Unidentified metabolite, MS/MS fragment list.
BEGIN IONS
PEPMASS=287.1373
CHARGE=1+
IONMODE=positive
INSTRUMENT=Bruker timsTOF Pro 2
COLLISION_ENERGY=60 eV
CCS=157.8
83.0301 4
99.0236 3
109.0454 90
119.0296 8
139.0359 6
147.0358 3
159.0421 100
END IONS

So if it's [M+H]+, the molecule itself is 287.1373 - 1.0073 = 286.1300 Da.
Candidates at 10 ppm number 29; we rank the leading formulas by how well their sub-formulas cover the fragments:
C9H15FN8O2 -0.6 ppm, 99%
C14H17F3N2O +2.5 ppm, 99%
C17H16F2N2 +6.5 ppm, 53%
C12H14N8O +3.4 ppm, 51%
Both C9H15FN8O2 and C14H17F3N2O rationalize the MS/MS pattern to the same extent, and the correct formula is C14H17F3N2O (+2.5 ppm, RDBE 6).
Candidate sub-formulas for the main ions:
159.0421 C8H6F3+, loss of C6H12N2O
139.0359 C8H5F2+, loss of C6H13FN2O
119.0296 C8H4F+, loss of C6H14F2N2O
Q: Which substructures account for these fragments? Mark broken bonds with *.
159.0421 *Cc1ccccc1C(F)(F)F
The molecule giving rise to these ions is NC(=O)C1CCCCN1Cc1ccccc1C(F)(F)F (C14H17F3N2O).
